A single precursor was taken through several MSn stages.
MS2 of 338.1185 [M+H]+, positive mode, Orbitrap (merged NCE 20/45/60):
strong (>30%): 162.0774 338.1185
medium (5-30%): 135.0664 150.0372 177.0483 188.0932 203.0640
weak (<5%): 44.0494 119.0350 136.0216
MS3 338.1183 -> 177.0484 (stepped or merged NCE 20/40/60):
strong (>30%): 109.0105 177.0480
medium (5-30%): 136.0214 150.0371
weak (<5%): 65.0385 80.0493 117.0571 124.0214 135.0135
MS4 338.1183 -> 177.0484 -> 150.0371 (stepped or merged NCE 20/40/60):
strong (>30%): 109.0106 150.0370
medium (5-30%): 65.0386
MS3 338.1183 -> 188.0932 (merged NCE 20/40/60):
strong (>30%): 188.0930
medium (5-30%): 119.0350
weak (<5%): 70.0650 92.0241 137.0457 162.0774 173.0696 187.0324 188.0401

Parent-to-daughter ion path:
C16H16N7S+ -(C7H7N5)-> C9H9N2S+ -(CHN)-> C8H8NS+
C16H16N7S+ -(C7H6N2S)-> C9H10N5+
Formula:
C16H15N7S
Compound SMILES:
c1ccc2sc(N3CCN(c4ncnc5nc[nH]c45)CC3)nc2c1
